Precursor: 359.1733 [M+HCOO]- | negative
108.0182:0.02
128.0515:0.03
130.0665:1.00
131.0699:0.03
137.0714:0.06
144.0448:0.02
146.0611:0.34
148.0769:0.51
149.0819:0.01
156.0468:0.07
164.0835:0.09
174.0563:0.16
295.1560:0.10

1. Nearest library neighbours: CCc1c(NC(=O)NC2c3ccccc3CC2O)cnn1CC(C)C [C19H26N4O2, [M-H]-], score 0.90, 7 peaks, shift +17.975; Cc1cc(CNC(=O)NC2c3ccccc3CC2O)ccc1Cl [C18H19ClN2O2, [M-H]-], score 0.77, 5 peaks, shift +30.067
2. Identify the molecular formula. C17H22N4O2
3. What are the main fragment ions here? 295.1560 C17H19N4O-, 174.0563 C10H8NO2-, 148.0769 C9H10NO-, 146.0611 C9H8NO-, 130.0665 C9H8N-
4. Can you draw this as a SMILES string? CC(C)Cn1cc(NC(=O)NC2c3ccccc3CC2O)cn1
5. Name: 1-[(1R,2S)-2-hydroxy-2,3-dihydro-1H-inden-1-yl]-3-[1-(2-methylpropyl)-1H-pyrazol-4-yl]urea
6. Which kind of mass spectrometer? Bruker timsTOF Pro 2
7. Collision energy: 40 eV
8. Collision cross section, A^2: 194.4
